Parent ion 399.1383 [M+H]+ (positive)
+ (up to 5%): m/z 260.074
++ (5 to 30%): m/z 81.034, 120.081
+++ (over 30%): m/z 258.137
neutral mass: 398.1300
candidate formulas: C14H26ClF3O7 (-2.2 ppm), C21H22N2O4S (+2.5 ppm), C14H19FN8O3S (+6.4 ppm), C27H17F3 (+7.0 ppm); 162 CHNOPSFCl formulas within 10 ppm
formula: C21H22N2O4S
precursor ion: C21H23N2O4S+
fragments: 260.074 C14H14NO2S+, 258.137 C15H18N2O2+, 120.081 C8H10N+, 81.034 C5H5O+
groups: amide; aniline nitrogen; sulfonamide; benzene ring; furan
smiles: Cc1ccc(N(CCC(=O)NCc2ccco2)S(=O)(=O)c2ccccc2)cc1
instrument: Bruker timsTOF Pro 2
collision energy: 20 eV
ccs: 193.3
